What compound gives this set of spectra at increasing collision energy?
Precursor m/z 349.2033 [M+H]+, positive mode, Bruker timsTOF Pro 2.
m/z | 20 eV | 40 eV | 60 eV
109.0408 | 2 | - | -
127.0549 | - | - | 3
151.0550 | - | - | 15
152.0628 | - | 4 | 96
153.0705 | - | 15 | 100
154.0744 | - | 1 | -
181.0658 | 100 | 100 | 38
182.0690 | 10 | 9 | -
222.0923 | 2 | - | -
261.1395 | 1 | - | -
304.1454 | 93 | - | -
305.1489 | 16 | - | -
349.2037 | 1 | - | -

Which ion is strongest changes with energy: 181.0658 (C13H9O+) at the low end, 153.0705 (C12H9+) at the high end.
FRAGMENTS	304.1454 C19H18N3O+, 181.0658 C13H9O+, 153.0705 C12H9+, 152.0628 C12H8+, 151.0550 C12H7+
FORMULA	C21H24N4O
SMILES	CN(C)C(CNC(=O)c1ccc(-c2ccccc2)cc1)c1cnn(C)c1
